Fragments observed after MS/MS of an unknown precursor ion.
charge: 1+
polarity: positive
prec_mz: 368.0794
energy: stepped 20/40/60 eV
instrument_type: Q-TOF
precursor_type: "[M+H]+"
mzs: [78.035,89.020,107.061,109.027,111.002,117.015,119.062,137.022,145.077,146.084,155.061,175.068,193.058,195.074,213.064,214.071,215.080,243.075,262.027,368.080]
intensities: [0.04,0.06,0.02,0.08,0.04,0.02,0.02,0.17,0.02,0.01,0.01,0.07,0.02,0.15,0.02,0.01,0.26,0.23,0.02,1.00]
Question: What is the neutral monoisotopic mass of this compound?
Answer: 367.0715
Question: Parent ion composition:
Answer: C15H13F3N5OS+
Question: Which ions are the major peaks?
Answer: 215.080 C10H10F3N2+, 109.027 C4H4F3+, 89.020 C4H3F2+
Question: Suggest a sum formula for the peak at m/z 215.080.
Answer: C10H10F3N2+
Question: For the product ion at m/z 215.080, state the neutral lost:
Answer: C5H3N3OS
Question: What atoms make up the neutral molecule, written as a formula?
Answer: C15H12F3N5OS
Question: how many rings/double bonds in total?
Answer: 11
Question: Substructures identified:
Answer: pyridine; pyrrolidine; trifluoromethyl
Question: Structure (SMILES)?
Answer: FC(F)(F)C1(c2nc(-c3ccsn3)no2)CCN(c2ccccn2)C1
Question: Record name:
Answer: 2-{3-[3-(1,2-thiazol-3-yl)-1,2,4-oxadiazol-5-yl]-3-(trifluoromethyl)pyrrolidin-1-yl}pyridine
